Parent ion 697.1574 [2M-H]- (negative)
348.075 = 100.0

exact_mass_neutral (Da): 349.0829. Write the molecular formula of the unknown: C16H16ClN3O4. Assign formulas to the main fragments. 348.075 C16H15ClN3O4-. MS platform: Bruker timsTOF Pro 2. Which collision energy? 20 eV. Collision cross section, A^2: 239.9.
